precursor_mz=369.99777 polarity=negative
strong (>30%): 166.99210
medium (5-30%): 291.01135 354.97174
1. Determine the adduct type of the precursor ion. [M-H]-
2. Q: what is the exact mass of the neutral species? 371.0051
3. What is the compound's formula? C13H7F6NO3S
4. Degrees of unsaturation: 8
5. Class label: Benzenoids > Benzene and substituted derivatives > Sulfanilides
6. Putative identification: Batabulin
7. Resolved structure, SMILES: c1(F)c(F)c(F)c(F)c(S(=O)(=O)Nc2ccc(OC)c(F)c2)c1F
8. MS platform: Orbitrap ID-X
9. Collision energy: 30% (normalized)
